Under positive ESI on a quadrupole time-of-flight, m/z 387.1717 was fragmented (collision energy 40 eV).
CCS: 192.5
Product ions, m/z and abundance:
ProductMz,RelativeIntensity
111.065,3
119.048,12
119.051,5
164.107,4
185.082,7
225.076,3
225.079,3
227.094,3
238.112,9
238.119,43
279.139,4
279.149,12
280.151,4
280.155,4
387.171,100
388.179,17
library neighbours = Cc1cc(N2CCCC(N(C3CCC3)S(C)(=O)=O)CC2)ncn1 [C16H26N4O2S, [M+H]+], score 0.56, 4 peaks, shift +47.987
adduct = [M+Na]+
candidate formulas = C19H28N2O3S (+1.1 ppm), C12H22F6N6 (+4.0 ppm), C10H27F2N6O4P (+7.0 ppm), C16H24N6O4 (-9.4 ppm), C16H29F5OS (-9.5 ppm); 58 CHNOPSFCl formulas within 10 ppm
formula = C19H28N2O3S
precursor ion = C19H28N2NaO3S+
groups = amide; sulfonamide; benzene ring
smiles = O=S(C)(=O)N(C1CCC1)C1CCCN(C(=O)c2cccc(C)c2)CC1
name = N-cyclobutyl-N-[1-(3-methylbenzoyl)azepan-4-yl]methanesulfonamide
